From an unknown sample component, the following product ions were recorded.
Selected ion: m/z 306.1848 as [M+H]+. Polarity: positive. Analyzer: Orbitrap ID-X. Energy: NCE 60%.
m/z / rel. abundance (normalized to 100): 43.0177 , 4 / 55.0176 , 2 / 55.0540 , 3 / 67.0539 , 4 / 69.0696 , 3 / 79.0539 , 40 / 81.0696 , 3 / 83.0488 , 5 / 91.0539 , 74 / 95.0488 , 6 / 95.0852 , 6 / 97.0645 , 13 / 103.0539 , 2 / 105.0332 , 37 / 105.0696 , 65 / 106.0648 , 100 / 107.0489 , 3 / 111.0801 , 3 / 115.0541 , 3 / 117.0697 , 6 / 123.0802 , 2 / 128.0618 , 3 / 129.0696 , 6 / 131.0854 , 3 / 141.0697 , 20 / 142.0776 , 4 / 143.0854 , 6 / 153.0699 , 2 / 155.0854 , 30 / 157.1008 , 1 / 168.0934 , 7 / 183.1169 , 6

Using [M+H]+, the arithmetic 306.1848 - 1.0073 gives 305.1775 Da for M.
Formula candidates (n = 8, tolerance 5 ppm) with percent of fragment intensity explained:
C11H21F2N7O -0.1 ppm, 79%
C21H23NO -1.4 ppm, 100%
C16H23F4N +2.8 ppm, 64%
C14H20FN7 +3.6 ppm, 85%
Discriminating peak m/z 97.0645: C21H23NO explains as C6H9O+; C14H20FN7 has no candidate.
Best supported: C21H23NO, mass error -1.4 ppm, RDBE 11.
Assigned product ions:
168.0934 C13H12+, loss of C8H12NO
155.0854 C12H11+, loss of C9H13NO
141.0697 C11H9+, loss of C10H15NO
106.0648 C7H8N+, loss of C14H16O
105.0696 C8H9+, loss of C13H15NO
97.0645 C6H9O+, loss of C15H15N
95.0852 C7H11+, loss of C14H13NO
91.0539 C7H7+, loss of C14H17NO; benzyl/tropylium
79.0539 C6H7+, loss of C15H17NO
We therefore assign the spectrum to CC12CCCC(=O)C1C(c1ccccc1)NC2c1ccccc1, a compound of formula C21H23NO.
Note: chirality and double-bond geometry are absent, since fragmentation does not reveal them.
